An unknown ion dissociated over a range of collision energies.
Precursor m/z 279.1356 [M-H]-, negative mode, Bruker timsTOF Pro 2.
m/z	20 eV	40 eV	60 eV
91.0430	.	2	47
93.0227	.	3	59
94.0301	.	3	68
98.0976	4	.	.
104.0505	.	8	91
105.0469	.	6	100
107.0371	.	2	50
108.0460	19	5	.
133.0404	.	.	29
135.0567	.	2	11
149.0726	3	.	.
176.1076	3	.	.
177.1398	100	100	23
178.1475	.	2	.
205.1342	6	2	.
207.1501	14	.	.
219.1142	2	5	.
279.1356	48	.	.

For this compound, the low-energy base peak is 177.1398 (C11H17N2-) and the high-energy base peak is 105.0469 (C6H5N2-).
fragments	207.1501 C12H19N2O-, 177.1398 C11H17N2-, 135.0567 C7H7N2O-, 133.0404 C7H5N2O-, 108.0460 C6H6NO-, 105.0469 C6H5N2-, 94.0301 C5H4NO-, 93.0227 C5H3NO-
formula	C14H20N2O4
smiles	COc1ccnc(C(=O)N(C)C(CC(C)C)C(=O)O)c1
name	(2S)-2-[1-(4-methoxypyridin-2-yl)-N-methylformamido]-4-methylpentanoic acid
